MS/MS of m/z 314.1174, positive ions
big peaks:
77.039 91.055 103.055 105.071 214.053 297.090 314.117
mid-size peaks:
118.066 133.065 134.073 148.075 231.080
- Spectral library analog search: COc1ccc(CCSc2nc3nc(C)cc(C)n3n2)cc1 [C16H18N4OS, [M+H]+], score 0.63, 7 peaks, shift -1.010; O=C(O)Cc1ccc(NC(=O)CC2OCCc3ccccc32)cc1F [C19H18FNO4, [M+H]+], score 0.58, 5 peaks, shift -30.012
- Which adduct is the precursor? [M+H]+
- Formulas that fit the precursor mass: C13H19N3O4S (+1.6 ppm), C11H21F2N3OS2 (+2.3 ppm), C19H14F3N (+7.3 ppm), C15H17F2NO4 (-7.8 ppm); 47 CHNOPSFCl formulas within 10 ppm
- Proposed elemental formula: C13H19N3O4S
- Assign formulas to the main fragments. 297.090 C13H17N2O4S+; 214.053 C9H12NO3S+; 103.055 C8H7+; 91.055 C7H7+; 77.039 C6H5+
- What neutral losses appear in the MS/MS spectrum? H3N (ammonia) to 297.090
- Proposed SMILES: C=CCNC(=O)NCCc1ccc(OC)c(S(N)(=O)=O)c1
- Which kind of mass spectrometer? Bruker timsTOF Pro 2
- Energy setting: stepped 20/40/60 eV
- CCS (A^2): 162.2
